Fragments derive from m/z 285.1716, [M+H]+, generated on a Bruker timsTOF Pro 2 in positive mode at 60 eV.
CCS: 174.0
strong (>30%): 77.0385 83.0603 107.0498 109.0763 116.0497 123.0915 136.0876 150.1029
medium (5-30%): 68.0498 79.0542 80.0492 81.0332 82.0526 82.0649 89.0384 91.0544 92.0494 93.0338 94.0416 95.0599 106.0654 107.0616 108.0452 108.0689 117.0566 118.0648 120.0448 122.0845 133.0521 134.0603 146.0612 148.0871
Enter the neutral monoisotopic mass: 284.1637. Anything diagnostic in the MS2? 77.0385 = phenyl. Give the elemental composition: C16H20N4O. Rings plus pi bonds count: 9. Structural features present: phenol; aniline nitrogen; benzene ring; piperazine; pyrimidine. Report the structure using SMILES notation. Cc1cc(N2CCN(c3ccc(O)cc3)CC2)nc(C)n1.
